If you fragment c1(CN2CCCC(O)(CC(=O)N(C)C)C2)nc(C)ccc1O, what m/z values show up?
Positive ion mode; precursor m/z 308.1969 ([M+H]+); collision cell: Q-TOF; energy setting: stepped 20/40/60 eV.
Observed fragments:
dominant (> 30 %) at m/z 94.0654 [C6H8N+]	96.0811 [C6H10N+]	122.0605 [C7H8NO+]	169.1342 [C9H17N2O+]	187.1449 [C9H19N2O2+]	308.1977 [C16H26N3O3+].
intermediate (5–30 %) at m/z 72.0448 [C3H6NO+]	124.0759 [C7H10NO+]	140.1074 [C8H14NO+]	152.1075 [C9H14NO+]	290.1869 [C16H24N3O2+].
minor (≤ 5 %) at m/z 77.0389 [C6H5+]	79.0547 [C6H7+]	80.0498 [C5H6N+]	81.0574 [C5H7N+]	93.0576 [C6H7N+]	136.0757 [C8H10NO+]	142.0868 [C7H12NO2+]	217.1332 [C13H17N2O+]	221.1289 [C12H17N2O2+].
CCS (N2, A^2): 173.7
